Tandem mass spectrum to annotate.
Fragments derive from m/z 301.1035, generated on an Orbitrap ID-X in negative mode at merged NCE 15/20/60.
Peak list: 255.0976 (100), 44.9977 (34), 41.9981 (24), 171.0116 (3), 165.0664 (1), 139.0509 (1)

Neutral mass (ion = [M+HCOO]-): 301.1035 - 44.9982 = 256.1053 Da.
Mass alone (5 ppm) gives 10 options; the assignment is C11H16N2O5, error -2.4 ppm, RDBE 5.
Observed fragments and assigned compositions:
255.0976 C11H15N2O5-, loss of formic acid from the adduct (CH2O2)
41.9981 CNO-, loss of C11H17NO6; cyanate
Our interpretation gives edoxudine (C11H16N2O5): CCc1cn(C2CC(O)C(CO)O2)c(=O)[nH]c1=O
How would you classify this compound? Pyrimidine 2-deoxyribonucleosides
